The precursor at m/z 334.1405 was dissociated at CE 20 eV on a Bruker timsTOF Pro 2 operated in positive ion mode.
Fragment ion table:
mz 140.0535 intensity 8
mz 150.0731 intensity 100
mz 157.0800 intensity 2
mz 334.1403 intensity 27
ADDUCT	[M+H]+
NEUTRAL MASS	333.1323
PRECURSOR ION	C14H22F2N3O2S+
FRAGMENTS	150.0731 C6H10F2NO+
FORMULA	C14H21F2N3O2S
RDBE	5
GROUPS	amide; tertiary amine; morpholine; thiazole
SMILES	n1c(C)csc1C(CC)NC(=O)C1COCCN1CC(F)F
